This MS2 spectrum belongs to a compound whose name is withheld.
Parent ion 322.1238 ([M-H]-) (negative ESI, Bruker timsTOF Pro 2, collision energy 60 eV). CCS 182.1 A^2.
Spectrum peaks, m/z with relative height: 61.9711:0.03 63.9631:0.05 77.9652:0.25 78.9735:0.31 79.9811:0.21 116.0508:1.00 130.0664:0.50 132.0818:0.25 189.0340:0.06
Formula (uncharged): C15H21N3O3S. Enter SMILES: CC1Cc2ccccc2N1C(=O)C1CCN(S(N)(=O)=O)CC1.
